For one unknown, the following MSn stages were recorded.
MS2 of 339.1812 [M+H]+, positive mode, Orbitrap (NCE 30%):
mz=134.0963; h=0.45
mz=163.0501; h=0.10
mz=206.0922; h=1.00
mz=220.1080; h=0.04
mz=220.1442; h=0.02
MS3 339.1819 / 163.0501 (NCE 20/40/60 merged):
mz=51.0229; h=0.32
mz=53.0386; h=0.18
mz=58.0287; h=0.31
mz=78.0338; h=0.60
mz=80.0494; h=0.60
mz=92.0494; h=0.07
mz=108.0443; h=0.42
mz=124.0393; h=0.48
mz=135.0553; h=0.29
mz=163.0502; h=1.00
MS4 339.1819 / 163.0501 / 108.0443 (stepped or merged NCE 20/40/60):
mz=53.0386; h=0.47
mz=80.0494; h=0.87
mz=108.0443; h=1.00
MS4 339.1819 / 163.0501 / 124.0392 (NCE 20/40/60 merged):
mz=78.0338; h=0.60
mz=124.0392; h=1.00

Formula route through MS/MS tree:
C19H23N4O2+, minus C11H16N2 gives C8H7N2O2+, minus C2HNO gives C6H6NO+
C19H23N4O2+, minus C11H16N2 gives C8H7N2O2+, minus C2HN gives C6H6NO2+
FORMULA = C19H22N4O2
SMILES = CNC(=O)c1ccc(C(=O)N2CCN(C)CC2c2ccccc2)cn1
